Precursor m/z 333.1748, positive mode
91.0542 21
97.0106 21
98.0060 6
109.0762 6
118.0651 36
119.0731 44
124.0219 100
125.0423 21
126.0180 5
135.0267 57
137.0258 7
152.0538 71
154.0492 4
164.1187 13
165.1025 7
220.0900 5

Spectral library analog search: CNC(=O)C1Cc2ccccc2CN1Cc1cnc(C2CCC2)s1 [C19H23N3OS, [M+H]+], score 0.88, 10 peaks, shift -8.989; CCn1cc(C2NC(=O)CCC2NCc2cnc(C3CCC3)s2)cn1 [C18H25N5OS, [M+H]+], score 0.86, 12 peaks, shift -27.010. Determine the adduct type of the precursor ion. [M+H]+. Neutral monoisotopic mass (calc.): 332.1671. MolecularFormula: C17H24N4OS. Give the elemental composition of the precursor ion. C17H25N4OS+. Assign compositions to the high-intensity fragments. 152.0538 C8H10NS+, 135.0267 C8H7S+, 124.0219 C6H6NS+, 119.0731 C8H9N+, 118.0651 C8H8N+. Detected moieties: secondary amine, imidazole, thiazole. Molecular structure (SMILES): c1(C2OCCC2NCc2cnc(C3CCC3)s2)nccn1CC. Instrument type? Bruker timsTOF Pro 2. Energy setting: 40 eV. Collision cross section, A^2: 178.1.
